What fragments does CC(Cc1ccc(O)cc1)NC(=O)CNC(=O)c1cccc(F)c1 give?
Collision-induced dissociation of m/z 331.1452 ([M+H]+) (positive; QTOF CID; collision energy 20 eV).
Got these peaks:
   ProductMz         Int.   Annotation
     107.050           11       C7H7O+
     123.024           10      C7H4FO+
     135.081          100
     152.051           19     C8H7FNO+
     152.108           43
     180.047           19    C9H7FNO2+
CCS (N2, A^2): 169.6
